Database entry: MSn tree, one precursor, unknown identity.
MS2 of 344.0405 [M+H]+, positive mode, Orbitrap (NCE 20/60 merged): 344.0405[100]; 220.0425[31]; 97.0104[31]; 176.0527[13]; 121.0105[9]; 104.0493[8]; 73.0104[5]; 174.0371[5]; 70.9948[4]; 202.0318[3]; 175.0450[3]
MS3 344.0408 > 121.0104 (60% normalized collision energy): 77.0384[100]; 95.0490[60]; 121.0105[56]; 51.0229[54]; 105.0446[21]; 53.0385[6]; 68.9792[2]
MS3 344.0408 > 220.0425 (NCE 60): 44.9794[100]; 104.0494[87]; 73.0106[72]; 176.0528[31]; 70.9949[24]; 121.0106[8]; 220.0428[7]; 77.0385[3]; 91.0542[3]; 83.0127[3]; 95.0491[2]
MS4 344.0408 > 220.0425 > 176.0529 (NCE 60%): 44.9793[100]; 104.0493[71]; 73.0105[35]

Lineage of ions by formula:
C17H14NO3S2+ -(C6H4OS)-> C11H10NO2S+ -(CO2)-> C10H10NS+
- Give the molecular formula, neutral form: C17H13NO3S2
- Molecular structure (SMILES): Cc1nc(-c2ccccc2)sc1C(=O)OCC(=O)c1cccs1
